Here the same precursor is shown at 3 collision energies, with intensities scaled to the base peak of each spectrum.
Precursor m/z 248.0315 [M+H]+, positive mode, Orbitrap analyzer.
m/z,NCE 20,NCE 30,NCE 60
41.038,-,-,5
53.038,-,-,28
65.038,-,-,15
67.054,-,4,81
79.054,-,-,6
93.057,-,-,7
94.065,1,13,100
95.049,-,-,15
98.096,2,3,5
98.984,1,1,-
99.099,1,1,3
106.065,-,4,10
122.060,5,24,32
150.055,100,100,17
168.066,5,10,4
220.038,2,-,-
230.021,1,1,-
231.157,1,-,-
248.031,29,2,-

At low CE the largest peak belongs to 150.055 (C8H8NO2+); by high CE, 94.065 (C6H8N+) is largest.
- Fragment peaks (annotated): 168.066 C8H10NO3+; 150.055 C8H8NO2+; 122.060 C7H8NO+; 106.065 C7H8N+; 94.065 C6H8N+
- what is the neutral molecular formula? C8H10NO6P
- Compound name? pyridoxal phosphate
- Structure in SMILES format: Cc1ncc(COP(=O)(O)O)c(C=O)c1O
